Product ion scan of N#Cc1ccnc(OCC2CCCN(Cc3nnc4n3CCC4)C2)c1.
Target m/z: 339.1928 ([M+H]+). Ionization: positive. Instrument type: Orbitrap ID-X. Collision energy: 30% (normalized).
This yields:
strong: 230.1289 [C13H16N3O+]
medium: 58.0648 [C3H8N+] 219.1606 [C12H19N4+]
weak: 80.0490 [C5H6N+] 110.0960 [C7H12N+] 163.0863 [C9H11N2O+]
